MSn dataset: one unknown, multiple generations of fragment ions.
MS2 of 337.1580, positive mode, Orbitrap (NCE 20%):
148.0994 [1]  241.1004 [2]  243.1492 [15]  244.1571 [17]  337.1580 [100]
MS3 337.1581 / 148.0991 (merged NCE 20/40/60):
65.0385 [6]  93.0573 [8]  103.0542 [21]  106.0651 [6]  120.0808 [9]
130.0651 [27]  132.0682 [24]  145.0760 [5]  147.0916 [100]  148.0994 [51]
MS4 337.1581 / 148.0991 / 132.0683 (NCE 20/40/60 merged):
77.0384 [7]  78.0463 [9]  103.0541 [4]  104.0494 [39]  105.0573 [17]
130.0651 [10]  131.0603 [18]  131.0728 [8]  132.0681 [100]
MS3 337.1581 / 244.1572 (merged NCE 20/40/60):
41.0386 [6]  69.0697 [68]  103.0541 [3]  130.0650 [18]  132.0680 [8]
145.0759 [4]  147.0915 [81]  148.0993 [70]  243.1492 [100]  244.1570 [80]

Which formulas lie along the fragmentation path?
C17H25N2O3S+, minus C8H13O3S gives C9H12N2+, minus CH4 gives C8H8N2+
C17H25N2O3S+, minus C2H5O2S gives C15H20N2O+
ADDUCT: [M+H]+
FORMULA: C17H24N2O3S
SMILES: CCS(=O)(=O)N1CCCc2ccc(NC(=O)C3CCCC3)cc21
